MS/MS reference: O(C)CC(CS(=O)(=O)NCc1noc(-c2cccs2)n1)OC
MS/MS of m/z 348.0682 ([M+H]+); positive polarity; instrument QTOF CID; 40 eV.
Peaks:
mass: 71.0495 91.0400 110.9905 135.0135 165.0114 167.0372 190.0433
intensity: 100 3 70 22 16 18 3
assignment: [C4H7O+] - - - [C7H5N2OS+] [C5H11O4S+] -
